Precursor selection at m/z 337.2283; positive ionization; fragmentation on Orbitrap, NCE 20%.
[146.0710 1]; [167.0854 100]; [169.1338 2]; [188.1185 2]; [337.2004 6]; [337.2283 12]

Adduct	[M+H]+
Neutral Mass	336.2202
Formula	C22H28N2O
Fragments	167.0854 C13H11+
Smiles	CC(C)(C)NC(=O)C1CCN(C(c2ccccc2)c2ccccc2)C1
Name	N-tert-butyl-1-(diphenylmethyl)pyrrolidine-3-carboxamide
